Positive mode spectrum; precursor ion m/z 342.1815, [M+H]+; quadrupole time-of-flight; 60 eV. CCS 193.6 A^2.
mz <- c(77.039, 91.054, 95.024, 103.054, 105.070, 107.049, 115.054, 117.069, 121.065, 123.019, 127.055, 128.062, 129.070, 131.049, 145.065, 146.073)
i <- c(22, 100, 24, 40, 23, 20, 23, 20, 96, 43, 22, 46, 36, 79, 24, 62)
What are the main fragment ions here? 146.073 C8H8N3+; 131.049 C9H7O+; 129.070 C10H9+; 128.062 C10H8+; 123.019 C5H3N2O2+; 121.065 C8H9O+; 103.054 C8H7+; 91.054 C7H7+. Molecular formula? C19H23N3O3. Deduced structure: CCCn1nc(C(=O)NC(c2ccc(OC)cc2)C2CC2)ccc1=O.
